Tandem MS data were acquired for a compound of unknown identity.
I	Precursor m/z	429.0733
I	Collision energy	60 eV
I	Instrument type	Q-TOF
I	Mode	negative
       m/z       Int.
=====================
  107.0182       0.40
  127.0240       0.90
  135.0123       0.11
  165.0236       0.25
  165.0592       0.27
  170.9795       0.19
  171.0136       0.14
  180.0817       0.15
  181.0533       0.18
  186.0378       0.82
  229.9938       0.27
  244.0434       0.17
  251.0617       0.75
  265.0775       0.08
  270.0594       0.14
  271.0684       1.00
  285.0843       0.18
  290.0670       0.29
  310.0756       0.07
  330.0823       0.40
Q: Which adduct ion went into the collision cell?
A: [M-H]-
Q: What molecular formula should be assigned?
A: C21H16F2N2O4S
Q: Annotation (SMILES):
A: COC(=O)c1cc(NS(=O)(=O)c2ccc3c(c2)c2ccccc2n3C)c(F)cc1F
Q: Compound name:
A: methyl 2,4-difluoro-5-(9-methyl-9H-carbazole-3-sulfonamido)benzoate
